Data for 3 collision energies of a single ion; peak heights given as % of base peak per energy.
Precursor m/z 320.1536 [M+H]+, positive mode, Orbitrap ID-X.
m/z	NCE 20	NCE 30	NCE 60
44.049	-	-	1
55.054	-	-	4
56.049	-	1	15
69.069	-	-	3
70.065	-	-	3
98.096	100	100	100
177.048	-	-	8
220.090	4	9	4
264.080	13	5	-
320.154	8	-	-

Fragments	98.096 C6H12N+, 56.049 C3H6N+
Formula	C15H21N5OS
Smiles	COc1ccc(-c2nnc(SCCN3CCCC3)n2N)cc1
